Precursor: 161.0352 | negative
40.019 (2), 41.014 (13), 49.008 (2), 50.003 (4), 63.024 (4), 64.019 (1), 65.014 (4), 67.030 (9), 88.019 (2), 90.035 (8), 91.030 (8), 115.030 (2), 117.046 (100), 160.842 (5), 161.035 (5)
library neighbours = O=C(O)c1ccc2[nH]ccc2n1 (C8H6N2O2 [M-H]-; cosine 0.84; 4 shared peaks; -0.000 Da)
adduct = [M-H]-
candidate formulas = C8H6N2O2 (-2.8 ppm)
formula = C8H6N2O2
fragments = 117.046 C7H5N2-
neutral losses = CO2 (carbon dioxide) to 117.046
rdbe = 7
smiles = O=C(O)c1ccc2cncn2c1
instrument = Orbitrap ID-X, MSn scans merged into one pseudo-MS2
collision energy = merged NCE 20/30/40/60
